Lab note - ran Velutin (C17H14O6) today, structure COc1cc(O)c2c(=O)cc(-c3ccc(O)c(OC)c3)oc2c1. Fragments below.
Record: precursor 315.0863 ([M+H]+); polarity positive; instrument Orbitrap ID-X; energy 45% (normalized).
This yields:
strong (>30%): 299.055 [C16H11O6+] 315.086 [C17H15O6+]
medium (5-30%): 271.060 [C15H11O5+] 300.063 [C16H12O6+] 254.057 [C15H10O4+] 270.052 [C15H10O5+]
weak (<5%): 286.047 [C15H10O6+]
